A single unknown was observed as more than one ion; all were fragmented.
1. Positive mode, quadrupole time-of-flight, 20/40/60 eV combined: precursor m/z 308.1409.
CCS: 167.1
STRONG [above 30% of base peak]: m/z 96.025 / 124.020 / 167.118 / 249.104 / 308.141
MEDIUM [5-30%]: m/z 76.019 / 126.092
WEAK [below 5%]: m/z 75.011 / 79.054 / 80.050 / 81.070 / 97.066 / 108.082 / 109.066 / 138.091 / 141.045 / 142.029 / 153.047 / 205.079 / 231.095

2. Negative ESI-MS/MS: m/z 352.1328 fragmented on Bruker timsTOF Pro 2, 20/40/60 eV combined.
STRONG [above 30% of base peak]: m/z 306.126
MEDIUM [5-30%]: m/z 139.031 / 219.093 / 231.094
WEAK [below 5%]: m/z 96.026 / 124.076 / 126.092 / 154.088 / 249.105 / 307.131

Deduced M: 307.1336 from 308.1409 as [M+H]+, 307.1346 from 352.1328 as [M+HCOO]-.
formula: C15H18FN3O3
fragments: from the [M+H]+ precursor, 249.104 C13H14FN2O2+, 167.118 C9H15N2O+, 126.092 C7H12NO+, 124.020 C6H3FNO+, 96.025 C5H3FN+
smiles: c1(F)ccc(C(=O)N2CC3COCCC3(C(=O)NC)C2)nc1
